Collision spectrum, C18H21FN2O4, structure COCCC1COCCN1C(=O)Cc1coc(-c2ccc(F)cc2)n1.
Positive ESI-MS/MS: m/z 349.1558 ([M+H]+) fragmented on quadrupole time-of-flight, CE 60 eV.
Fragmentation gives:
Big peaks, over 30% at m/z 121.045.
Mid-size peaks, 5 to 30% at m/z 86.060 [C4H8NO+]	95.030 [C6H4F+]	101.039	123.024	148.056 [C9H7FN+].
Small peaks, up to 5% at m/z 75.024	114.092 [C6H12NO+]	129.045	204.046 [C11H7FNO2+].
